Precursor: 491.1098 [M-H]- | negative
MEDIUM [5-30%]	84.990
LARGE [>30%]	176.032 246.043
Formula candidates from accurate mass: C23H20ClF3N4O3 (-1.1 ppm), C15H21FN8O8S (-3.3 ppm), C20H21ClF4N4O4 (-3.4 ppm), C16H28O15S (+4.4 ppm); 250 CHNOPSFCl formulas within 5 ppm. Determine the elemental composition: C23H20ClF3N4O3. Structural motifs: amide, benzene ring, piperidine, trifluoromethyl, aryl chloride. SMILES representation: O=C(Nc1ccc(OC(F)(F)F)cc1)C1CCCN(c2ccc(=O)n(-c3cccc(Cl)c3)n2)C1. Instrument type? Orbitrap ID-X. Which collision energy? NCE 45%.
